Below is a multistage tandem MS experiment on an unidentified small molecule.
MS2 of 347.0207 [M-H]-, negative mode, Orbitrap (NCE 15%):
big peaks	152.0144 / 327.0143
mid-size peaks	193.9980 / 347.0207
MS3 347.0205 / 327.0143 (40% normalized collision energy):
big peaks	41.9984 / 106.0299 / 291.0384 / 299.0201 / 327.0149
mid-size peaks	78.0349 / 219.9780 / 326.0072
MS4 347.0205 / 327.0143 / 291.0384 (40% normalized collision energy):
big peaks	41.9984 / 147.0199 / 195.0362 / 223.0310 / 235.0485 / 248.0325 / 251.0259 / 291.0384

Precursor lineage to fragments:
C14H8ClF4N2O2-, minus FH gives C14H7ClF3N2O2-, minus ClH gives C14H6F3N2O2-
FORMULA: C14H9ClF4N2O2
SMILES: O=C(Nc1ccc(Cl)c(C(F)(F)F)c1)Nc1ccc(O)cc1F
